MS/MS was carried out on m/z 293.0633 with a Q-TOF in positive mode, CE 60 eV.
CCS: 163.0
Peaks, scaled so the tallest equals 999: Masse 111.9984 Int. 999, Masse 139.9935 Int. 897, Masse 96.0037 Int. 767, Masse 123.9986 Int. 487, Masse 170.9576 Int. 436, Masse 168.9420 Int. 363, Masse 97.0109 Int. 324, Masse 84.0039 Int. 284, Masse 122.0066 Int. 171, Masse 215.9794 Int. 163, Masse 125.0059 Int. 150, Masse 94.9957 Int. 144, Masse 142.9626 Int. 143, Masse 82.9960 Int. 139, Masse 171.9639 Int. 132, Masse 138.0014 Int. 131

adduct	[M+H]+
formula	C10H16N2O4S2
smiles	COC(=O)c1scc(C)c1S(=O)(=O)NCCCN
